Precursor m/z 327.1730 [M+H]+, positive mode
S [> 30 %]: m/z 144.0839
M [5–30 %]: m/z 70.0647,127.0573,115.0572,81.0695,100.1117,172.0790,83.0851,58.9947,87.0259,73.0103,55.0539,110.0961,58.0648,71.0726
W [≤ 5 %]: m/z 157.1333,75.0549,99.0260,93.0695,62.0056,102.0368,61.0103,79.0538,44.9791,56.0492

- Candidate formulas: C19H22F4 (-0.1 ppm), C16H26N2O3S (-2.1 ppm), C16H23F5O (-3.6 ppm); 20 CHNOPSFCl formulas within 5 ppm
- From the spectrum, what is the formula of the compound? C16H26N2O3S
- Annotate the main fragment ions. 144.0839 C7H14NS+, 127.0573 C7H11S+, 115.0572 C6H11S+, 81.0695 C6H9+, 70.0647 C4H8N+
- Structure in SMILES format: CCC1SC(CC)C(=O)N(CC(=O)NC2CCCCC2)C1=O
- Instrument: Orbitrap ID-X
- Collision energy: NCE 60%
